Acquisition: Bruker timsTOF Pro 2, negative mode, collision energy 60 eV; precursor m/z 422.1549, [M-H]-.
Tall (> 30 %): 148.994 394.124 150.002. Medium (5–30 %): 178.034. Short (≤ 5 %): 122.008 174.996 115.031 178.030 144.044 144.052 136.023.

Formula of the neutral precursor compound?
C23H25N3O3S
2D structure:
O=C1CCSc2ccc(C(=O)NCc3ccc(C(=O)N4CCCCC4)cc3)cc2N1
Name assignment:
4-oxo-N-{[4-(piperidine-1-carbonyl)phenyl]methyl}-2,3,4,5-tetrahydro-1,5-benzothiazepine-7-carboxamide
